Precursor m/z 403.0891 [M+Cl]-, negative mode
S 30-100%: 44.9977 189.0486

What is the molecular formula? C20H20N2O3S
State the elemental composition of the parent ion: C20H20ClN2O3S-
Top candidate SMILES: COc1cc(NC(=O)NCc2ccccc2-c2ccsc2)cc(OC)c1
Which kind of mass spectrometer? Orbitrap ID-X
Which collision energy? NCE 60
